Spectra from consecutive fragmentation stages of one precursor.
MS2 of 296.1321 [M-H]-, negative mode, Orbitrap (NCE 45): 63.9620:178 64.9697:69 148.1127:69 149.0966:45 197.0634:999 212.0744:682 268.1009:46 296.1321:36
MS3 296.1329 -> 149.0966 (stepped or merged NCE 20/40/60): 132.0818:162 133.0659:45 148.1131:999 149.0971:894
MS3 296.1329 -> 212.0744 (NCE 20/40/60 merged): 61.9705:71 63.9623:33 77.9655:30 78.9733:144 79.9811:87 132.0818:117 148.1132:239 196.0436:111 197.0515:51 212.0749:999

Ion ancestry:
C15H22NO3S- -(C5H8O)-> C10H14NO2S-
1. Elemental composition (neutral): C15H23NO3S
2. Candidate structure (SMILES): CC(C)(C)c1ccc(S(=O)(=O)NCC2(O)CCC2)cc1
